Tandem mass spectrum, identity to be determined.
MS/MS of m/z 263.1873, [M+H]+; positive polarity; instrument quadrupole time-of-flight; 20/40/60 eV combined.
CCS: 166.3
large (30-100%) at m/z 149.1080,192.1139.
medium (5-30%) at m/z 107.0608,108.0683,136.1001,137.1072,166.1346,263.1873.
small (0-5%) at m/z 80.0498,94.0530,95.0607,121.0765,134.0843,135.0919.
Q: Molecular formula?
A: C14H22N4O
Q: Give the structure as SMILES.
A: O=C(NCCc1cn2c(n1)CCCC2)NCC1CC1
